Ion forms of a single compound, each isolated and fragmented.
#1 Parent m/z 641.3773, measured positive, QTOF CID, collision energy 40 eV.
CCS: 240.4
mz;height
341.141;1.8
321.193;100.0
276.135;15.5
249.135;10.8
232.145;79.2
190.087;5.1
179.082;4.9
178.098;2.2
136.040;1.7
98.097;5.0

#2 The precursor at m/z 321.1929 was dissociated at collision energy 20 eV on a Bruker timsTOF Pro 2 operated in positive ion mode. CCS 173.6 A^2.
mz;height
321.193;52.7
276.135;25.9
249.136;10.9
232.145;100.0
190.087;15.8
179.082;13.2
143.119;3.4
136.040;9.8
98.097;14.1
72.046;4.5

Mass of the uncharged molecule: 320.1850 from 641.3773 as [2M+H]+, 320.1856 from 321.1929 as [M+H]+.
Formula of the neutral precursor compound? C16H24N4O3
Identify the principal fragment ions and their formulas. from the [2M+H]+ precursor, 321.193 C16H25N4O3+, 276.135 C14H18N3O3+, 249.135 C12H17N4O2+, 232.145 C13H18N3O+, 190.087 C11H12NO2+
Resolved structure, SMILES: CN(C)C(=O)N1CCN(C(=O)c2ccn(C)c(=O)c2)C(C)(C)C1
